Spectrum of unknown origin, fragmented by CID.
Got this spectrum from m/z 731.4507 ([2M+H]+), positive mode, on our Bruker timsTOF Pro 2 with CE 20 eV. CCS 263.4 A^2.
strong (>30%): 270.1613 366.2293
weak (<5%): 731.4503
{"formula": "C21H27N5O", "groups": "urea, benzene ring, indole, pyrrolidine, pyrazole", "smiles": "C(CNC(=O)N1CCCC1c1c(C)n[nH]c1C)c1c[nH]c2c(C)cccc12"}
